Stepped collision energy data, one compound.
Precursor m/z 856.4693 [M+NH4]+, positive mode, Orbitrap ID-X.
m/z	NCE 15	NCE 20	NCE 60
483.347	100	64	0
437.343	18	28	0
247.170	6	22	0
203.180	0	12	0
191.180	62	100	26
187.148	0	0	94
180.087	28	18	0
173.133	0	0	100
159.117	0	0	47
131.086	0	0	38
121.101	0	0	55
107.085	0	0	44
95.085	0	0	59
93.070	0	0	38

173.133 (C13H17+) becomes the base peak at high energy, while 483.347 (C31H47O4+) holds that role at low energy.
{"formula": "C43H66O16", "class": "Lipids and lipid-like molecules > Prenol lipids > Terpene glycosides", "smiles": "COC(=O)C1(C)CCC2(C(=O)OC3OC(CO)C(O)C(O)C3O)CCC3(C)C(=CCC4C5(C)CCC(OC6OC(C(=O)O)C(O)C(O)C6O)C(C)(C)C5CCC43C)C2C1", "reported_from": "Talinum fruticosum, Chenopodium quinoa"}
